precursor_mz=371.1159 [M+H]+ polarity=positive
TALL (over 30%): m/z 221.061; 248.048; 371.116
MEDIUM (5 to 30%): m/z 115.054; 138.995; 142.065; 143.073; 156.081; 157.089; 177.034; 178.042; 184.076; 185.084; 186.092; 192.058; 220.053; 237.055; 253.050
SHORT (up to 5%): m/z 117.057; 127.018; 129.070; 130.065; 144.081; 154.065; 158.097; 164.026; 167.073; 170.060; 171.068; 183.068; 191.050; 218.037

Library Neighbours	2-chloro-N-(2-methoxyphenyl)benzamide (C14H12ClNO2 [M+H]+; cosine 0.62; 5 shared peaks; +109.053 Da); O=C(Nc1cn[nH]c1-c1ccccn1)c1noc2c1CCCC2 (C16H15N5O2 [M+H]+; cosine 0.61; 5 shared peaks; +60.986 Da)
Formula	C20H19ClN2O3
Class	Anilides
Groups	amide; ketone; methoxy; aniline nitrogen; benzene ring; aryl chloride
Smiles	COc1ccc(NC(=O)c2ccc(NC3=C(C)C(=O)CC3)c(Cl)c2)cc1
Instrument	Orbitrap ID-X, MSn scans merged into one pseudo-MS2
Collision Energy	NCE 20/40/60 merged
